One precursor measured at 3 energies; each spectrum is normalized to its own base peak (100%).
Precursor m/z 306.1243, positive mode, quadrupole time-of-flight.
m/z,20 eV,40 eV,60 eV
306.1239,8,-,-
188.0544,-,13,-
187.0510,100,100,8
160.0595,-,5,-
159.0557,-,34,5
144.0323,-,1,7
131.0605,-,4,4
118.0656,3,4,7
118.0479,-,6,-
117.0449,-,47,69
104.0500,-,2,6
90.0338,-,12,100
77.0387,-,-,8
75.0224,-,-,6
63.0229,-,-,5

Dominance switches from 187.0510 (C10H7N2O2+) to 90.0338 (C6H4N+) across the collision energy range.
Q: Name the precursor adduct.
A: [M+H-H2O]+
Q: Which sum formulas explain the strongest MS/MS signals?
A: 187.0510 C10H7N2O2+, 159.0557 C9H7N2O+, 117.0449 C7H5N2+, 90.0338 C6H4N+
Q: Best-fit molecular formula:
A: C18H17N3O3
Q: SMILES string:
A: Cc1nc(-c2cccc(C(=O)NCc3ccccc3CO)c2)no1
